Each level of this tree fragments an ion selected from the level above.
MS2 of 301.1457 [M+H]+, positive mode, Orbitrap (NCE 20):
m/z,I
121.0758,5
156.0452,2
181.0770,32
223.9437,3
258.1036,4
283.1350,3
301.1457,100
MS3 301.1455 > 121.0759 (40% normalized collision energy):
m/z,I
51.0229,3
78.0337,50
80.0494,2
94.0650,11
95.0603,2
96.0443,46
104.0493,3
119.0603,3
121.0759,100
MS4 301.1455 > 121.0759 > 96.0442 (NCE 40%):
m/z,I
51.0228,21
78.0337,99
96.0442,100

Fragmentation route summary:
C16H18FN4O+ -(C9H9FN2O)-> C7H9N2+
{"formula": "C16H17FN4O", "smiles": "Cc1nc(C(=O)N2CCN(c3ccccn3)CC2)ccc1F"}
